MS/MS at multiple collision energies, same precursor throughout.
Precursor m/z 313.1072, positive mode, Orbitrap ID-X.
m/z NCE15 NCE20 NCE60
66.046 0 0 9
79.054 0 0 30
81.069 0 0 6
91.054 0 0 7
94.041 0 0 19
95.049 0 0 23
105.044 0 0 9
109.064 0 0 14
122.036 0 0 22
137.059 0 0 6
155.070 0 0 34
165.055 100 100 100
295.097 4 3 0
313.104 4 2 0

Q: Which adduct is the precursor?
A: [M+H]+
Q: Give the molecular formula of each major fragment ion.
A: 165.055 C9H9O3+; 122.036 C7H6O2+; 109.064 C7H9O+; 95.049 C6H7O+; 94.041 C6H6O+; 79.054 C6H7+
Q: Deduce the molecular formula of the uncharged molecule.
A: C18H16O5
Q: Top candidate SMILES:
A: COc1ccc(C(=O)CC2OC(=O)c3ccccc32)cc1OC
